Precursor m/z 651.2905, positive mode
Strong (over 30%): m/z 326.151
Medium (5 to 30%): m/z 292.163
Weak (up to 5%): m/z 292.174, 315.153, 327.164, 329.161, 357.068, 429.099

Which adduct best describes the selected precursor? [2M+H]+. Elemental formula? C18H19N3O3. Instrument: Bruker timsTOF Pro 2. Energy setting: 20 eV. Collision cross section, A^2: 238.0.
